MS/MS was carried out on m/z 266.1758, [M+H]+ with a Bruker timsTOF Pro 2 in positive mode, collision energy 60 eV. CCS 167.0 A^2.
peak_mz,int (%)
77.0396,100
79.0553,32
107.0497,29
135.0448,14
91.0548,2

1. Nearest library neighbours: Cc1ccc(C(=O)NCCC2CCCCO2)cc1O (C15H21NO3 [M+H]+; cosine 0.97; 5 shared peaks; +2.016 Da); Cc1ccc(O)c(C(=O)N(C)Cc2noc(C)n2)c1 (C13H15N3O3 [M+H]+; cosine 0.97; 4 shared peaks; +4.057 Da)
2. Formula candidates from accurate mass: C12H24FNO4 (-1.6 ppm), C15H23NO3 (+2.8 ppm), C13H25F2NS (+3.6 ppm); 9 CHNOPSFCl formulas within 10 ppm
3. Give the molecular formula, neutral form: C15H23NO3
4. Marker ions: 77.0396 = phenyl
5. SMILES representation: CCC(CC)C(O)CNC(=O)c1ccc(C)c(O)c1
